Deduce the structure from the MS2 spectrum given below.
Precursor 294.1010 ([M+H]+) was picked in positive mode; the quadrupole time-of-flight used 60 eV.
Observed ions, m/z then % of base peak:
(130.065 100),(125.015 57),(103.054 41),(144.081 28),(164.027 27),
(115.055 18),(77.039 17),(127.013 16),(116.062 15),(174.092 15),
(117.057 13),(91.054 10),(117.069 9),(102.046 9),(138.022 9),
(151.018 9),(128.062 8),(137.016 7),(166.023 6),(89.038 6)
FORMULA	C14H16ClN3O2
SMILES	Clc1ccc(C2CN(Cc3nnc(C)o3)CCO2)cc1
